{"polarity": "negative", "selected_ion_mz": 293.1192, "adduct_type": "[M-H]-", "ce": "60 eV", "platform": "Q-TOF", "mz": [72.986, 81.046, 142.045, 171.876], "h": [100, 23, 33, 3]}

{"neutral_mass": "294.1263", "candidate_formulas": "C14H21F3OS (-0.2 ppm), C12H18N6OS (+0.7 ppm), C9H16F2N6O3 (+4.4 ppm), C9H16F6N4 (-4.9 ppm); 29 CHNOPSFCl formulas within 10 ppm", "formula": "C12H18N6OS", "groups": "urea, pyrazole", "smiles": "CCCc1nnc(NC(=O)Nc2cnn(CCC)c2)s1"}
